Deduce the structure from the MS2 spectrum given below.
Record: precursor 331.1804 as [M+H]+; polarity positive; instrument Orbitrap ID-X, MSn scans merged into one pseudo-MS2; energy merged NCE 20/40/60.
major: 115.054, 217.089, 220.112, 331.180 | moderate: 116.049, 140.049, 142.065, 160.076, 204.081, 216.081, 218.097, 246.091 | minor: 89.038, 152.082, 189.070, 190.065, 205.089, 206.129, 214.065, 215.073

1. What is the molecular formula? C22H22N2O
2. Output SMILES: Cc1c(-c2ccccc2)nc2ccccc2c1C(=O)N1CCCCC1
3. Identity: (3-methyl-2-phenylquinolin-4-yl)(piperidin-1-yl)methanone
